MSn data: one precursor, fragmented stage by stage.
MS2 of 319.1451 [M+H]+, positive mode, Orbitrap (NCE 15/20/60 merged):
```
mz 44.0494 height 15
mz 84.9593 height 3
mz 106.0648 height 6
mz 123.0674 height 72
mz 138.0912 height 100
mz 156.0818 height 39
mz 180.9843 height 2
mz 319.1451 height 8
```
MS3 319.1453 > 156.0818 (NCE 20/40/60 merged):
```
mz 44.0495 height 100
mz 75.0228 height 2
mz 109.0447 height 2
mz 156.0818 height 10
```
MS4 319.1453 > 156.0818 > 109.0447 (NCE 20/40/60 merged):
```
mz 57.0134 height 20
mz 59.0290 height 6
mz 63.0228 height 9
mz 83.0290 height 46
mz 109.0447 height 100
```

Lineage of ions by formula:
C17H20FN2O3+ -(C9H9NO2)-> C8H11FNO+ -(CH5NO)-> C7H6F+
1. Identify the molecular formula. C17H19FN2O3
2. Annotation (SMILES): c1cc(OCCNC(=O)Nc2cc(C)ccc2OC)ccc1F
